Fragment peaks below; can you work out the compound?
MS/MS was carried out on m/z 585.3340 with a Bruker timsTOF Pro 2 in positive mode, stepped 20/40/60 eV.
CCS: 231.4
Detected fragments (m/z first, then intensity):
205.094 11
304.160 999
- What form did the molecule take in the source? [2M+Na]+
- Which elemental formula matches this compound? C12H22F3N3O
- Substructures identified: tertiary amine, urea, pyrrolidine, trifluoromethyl
- Which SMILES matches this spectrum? CCNC(=O)N1CCC(CN(CC)CC(F)(F)F)C1
- Any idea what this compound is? N-ethyl-3-{[ethyl(2,2,2-trifluoroethyl)amino]methyl}pyrrolidine-1-carboxamide
